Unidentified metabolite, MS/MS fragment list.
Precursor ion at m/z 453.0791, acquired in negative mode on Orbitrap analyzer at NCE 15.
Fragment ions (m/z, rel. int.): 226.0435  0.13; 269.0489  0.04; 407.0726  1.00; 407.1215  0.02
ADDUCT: [M+HCOO]-
NEUTRAL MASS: 408.0812
PRECURSOR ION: C22H18ClN4O3S-
FRAGMENTS: 407.0726 C21H16ClN4OS-
NEUTRAL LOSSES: CH2O2 (formic acid from the adduct) to 407.0726
FORMULA: C21H17ClN4OS
RDBE: 15
GROUPS: amide; benzene ring; pyridine; thiophene; aryl chloride
SMILES: c1cc(Cl)ccc1CCNC(=O)c1sc2nc(-c3ccncc3)ccc2c1N
NAME: 3-amino-N-[2-(4-chlorophenyl)ethyl]-6-pyridin-4-ylthieno[2,3-b]pyridine-2-carboxamide
